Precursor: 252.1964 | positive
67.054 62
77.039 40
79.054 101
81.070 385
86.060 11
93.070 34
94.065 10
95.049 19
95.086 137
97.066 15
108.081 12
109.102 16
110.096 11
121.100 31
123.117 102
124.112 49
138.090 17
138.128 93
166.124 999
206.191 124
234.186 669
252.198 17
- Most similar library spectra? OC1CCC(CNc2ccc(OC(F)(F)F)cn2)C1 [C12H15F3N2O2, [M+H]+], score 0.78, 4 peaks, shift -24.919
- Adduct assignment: [M+H]+
- Deduce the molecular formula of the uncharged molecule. C15H25NO2
- What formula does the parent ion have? C15H26NO2+
- Functional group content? amide; alcohol; piperidine
- Which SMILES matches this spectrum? C(=O)(N1CCC2(CCCC2)CC1)C(C)(O)C1CC1
- Which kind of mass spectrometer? Bruker timsTOF Pro 2
- Collision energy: stepped 20/40/60 eV
- Collision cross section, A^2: 159.9
